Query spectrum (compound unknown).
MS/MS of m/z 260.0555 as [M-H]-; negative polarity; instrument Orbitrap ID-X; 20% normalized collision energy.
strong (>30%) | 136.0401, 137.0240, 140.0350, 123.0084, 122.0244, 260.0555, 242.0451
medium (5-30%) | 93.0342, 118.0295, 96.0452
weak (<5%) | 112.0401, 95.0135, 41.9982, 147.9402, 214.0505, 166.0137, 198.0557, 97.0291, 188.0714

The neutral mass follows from [M-H]- as 260.0555 + 1.0073 = 261.0628 Da.
There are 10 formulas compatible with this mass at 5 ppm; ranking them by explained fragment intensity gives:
C11H13F2NO2S -2.8 ppm, 99%
C13H11NO5 -3.6 ppm, 99%
C7H12N5O4P +0.3 ppm, 89%
Parsimony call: C13H11NO5 (-3.6 ppm, RDBE 9) beats C11H13F2NO2S, which covers the fragments equally but needs more heteroatom kinds.
My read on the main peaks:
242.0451 C13H8NO4-, loss of water (H2O)
140.0350 C6H6NO3-, loss of C7H4O2
137.0240 C7H5O3-, loss of C6H5NO2
136.0401 C7H6NO2-, loss of C6H4O3
123.0084 C6H3O3-, loss of C7H7NO2
122.0244 C6H4NO2-, loss of C7H6O3
93.0342 C6H5O-, loss of C7H5NO4
It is (+)-DHMEQ, C13H11NO5; SMILES string O=C(NC1=CC(=O)C2OC2C1O)c1ccccc1O.
Exact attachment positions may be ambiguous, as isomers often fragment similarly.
